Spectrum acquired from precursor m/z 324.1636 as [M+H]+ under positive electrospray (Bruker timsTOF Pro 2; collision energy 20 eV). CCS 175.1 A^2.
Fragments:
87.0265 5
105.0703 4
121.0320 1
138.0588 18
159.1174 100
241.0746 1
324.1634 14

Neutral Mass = 323.1555
Precursor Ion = C17H26NO3S+
Fragments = 159.1174 C12H15+, 138.0588 C4H12NO2S+, 105.0703 C8H9+, 87.0265 C4H7S+
Formula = C17H25NO3S
Rdbe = 6
Groups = amide; benzene ring
Smiles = Cc1cccc(C2(C(=O)NCCCS(C)(=O)=O)CCCC2)c1
